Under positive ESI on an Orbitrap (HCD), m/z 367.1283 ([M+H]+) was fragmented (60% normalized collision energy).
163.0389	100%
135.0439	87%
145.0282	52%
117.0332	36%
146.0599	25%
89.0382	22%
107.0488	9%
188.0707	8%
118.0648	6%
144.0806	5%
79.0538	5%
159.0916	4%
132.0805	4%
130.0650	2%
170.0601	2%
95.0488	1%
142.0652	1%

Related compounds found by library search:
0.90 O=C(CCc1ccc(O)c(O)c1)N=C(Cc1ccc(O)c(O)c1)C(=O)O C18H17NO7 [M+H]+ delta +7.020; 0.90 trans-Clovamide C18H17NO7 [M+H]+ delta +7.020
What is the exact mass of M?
366.1216
Molecular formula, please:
C20H18N2O5
Identify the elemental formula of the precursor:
C20H19N2O5+
Class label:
Organic acids and derivatives / Carboxylic acids and derivatives
Substance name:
N-Caffeoyltryptophan
Annotated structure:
c1c(C=CC(=O)NC(Cc2c[nH]c3ccccc23)C(=O)O)ccc(O)c1O
